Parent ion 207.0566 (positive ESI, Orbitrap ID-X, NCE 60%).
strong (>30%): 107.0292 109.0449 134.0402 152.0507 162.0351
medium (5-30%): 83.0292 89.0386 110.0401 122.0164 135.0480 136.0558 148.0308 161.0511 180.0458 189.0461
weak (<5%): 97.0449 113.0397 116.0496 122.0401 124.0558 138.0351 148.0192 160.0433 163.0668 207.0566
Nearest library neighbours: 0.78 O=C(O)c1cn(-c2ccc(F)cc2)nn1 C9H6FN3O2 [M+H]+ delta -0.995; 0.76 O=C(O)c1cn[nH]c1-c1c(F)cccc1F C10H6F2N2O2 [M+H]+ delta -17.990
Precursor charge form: [M+H]+
Exact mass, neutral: 206.0492
Which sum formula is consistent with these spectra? C10H7FN2O2
Note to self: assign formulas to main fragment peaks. 189.0461 C10H6FN2O+; 161.0511 C9H6FN2+; 122.0164 C7H3FO+; 109.0449 C7H6F+; 107.0292 C7H4F+
Is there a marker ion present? 109.0449 = fluorobenzyl
Any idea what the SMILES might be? C(=O)(O)c1cc(F)ccc1-n1ccnc1
